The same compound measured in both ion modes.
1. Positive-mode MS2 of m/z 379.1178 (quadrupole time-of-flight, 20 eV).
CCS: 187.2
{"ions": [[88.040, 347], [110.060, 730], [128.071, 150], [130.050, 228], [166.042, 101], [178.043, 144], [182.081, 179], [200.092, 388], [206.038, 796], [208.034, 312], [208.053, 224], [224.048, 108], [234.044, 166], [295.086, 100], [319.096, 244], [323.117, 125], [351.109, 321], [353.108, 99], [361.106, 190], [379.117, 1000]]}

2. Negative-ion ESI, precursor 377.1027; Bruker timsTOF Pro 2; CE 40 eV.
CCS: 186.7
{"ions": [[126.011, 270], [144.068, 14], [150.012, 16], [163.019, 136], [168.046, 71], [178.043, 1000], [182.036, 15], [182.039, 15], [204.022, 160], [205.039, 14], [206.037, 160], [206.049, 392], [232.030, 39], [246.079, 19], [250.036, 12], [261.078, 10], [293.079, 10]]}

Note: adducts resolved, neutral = 378.1105 from 379.1178 as [M+H]+; 378.1100 from 377.1027 as [M-H]-.
1. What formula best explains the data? C17H19ClN4O4
2. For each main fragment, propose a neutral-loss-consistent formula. from the [M+H]+ precursor, 361.106 C17H18ClN4O3+, 319.096 C15H16ClN4O2+, 130.050 C5H8NO3+, 110.060 C6H8NO+, 88.040 C3H6NO2+
3. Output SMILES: CCc1c(C(=O)N2CCOC(CC(=O)O)C2)nnn1-c1cccc(Cl)c1
